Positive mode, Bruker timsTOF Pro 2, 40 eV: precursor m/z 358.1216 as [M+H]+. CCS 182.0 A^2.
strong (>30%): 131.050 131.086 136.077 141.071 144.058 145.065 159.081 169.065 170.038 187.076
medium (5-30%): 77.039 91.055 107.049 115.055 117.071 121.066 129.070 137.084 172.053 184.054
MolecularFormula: C20H20ClNO3
In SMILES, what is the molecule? O1CCC2(CC2C(=O)Nc2cc(C)c(OC)cc2Cl)c2ccccc21
